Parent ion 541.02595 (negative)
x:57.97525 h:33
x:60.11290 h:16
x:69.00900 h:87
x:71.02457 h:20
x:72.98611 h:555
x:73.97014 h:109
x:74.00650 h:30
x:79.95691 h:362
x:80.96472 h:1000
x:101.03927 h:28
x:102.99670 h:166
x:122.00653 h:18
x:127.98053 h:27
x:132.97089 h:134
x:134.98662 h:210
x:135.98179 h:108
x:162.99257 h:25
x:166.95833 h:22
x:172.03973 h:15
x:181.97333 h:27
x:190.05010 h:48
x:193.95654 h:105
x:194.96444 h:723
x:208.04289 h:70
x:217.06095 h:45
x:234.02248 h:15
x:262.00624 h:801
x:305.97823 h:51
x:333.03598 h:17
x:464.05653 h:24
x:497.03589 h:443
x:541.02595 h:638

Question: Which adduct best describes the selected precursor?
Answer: [M-H]-
Question: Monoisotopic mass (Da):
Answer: 542.0348
Question: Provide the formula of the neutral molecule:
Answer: C18H18N6O8S3
Question: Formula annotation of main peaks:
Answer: 497.03589 C17H17N6O6S3-; 208.04289 C10H10NO2S-; 80.96472 HO3S-; 79.95691 O3S-; 57.97525 CNS-
Question: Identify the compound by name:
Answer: Cefonicid
Question: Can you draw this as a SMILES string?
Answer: N12C(=O)C(NC(=O)C(O)c3ccccc3)C1SCC(CSc1nnnn1CS(=O)(=O)O)=C2C(=O)O
Question: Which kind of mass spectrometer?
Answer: Orbitrap ID-X
Question: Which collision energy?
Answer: merged NCE 20/30/60
